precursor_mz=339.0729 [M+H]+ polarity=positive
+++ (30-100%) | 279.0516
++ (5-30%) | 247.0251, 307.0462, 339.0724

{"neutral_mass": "338.0645", "candidate_formulas": "C10H15ClF4N2O4 (-0.1 ppm), C11H19ClF3O4P (-1.6 ppm), C13H14ClF3N2O3 (+3.3 ppm), C8H21Cl2N4O4P (-6.3 ppm); 110 CHNOPSFCl formulas within 10 ppm", "formula": "C13H14ClF3N2O3", "fragments": "307.0462 C12H11ClF3N2O2+, 279.0516 C11H11ClF3N2O+, 247.0251 C10H7ClF3N2+", "groups": "ester; methoxy; pyridine; pyrrolidine; trifluoromethyl; aryl chloride", "smiles": "COC(=O)C1CC(OC)CN1c1ncc(C(F)(F)F)cc1Cl", "instrument": "Bruker timsTOF Pro 2", "collision_energy": "20 eV", "ccs": "167.0"}
